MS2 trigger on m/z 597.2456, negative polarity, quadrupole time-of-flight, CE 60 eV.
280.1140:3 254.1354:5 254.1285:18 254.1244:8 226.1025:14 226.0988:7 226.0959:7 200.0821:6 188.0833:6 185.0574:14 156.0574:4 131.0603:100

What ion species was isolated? [2M-H]-. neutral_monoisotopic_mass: 299.1270. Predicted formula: C16H17N3O3. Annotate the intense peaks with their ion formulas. 254.1285 C15H16N3O-; 226.0988 C13H12N3O-; 200.0821 C11H10N3O-; 188.0833 C10H10N3O-; 156.0574 C9H6N3-; 131.0603 C8H7N2-. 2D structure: c1(C)cn2cc(C(=O)NC3CC3C3CC3C(=O)O)ccc2n1.
